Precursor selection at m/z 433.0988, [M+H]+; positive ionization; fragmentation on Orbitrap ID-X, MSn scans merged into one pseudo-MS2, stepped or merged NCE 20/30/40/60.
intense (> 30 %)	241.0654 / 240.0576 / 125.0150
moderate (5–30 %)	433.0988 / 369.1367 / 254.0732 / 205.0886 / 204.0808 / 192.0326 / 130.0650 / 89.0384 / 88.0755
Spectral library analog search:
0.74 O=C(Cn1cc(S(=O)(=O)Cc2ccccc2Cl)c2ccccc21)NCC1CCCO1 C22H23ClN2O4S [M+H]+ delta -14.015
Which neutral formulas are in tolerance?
C20H18F5O3P (+0.4 ppm), C21H21ClN2O4S (+1.1 ppm), C24H18Cl2N4 (+1.6 ppm), C13H19F3N4O7S (-2.6 ppm); 151 CHNOPSFCl formulas within 5 ppm
Which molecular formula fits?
C21H21ClN2O4S
Annotate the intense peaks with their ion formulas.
240.0576 C15H11ClN+, 204.0808 C15H10N+, 192.0326 C6H10NO4S+, 130.0650 C9H8N+, 125.0150 C7H6Cl+, 89.0384 C7H5+, 88.0755 C4H10NO+
Which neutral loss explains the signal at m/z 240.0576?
C6H11NO4S
Are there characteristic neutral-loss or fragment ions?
125.0150 = chlorobenzyl
SMILES:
c1ccc2c(c1)c(S(=O)(=O)CC(=O)N1CCOCC1)cn2Cc1ccc(Cl)cc1
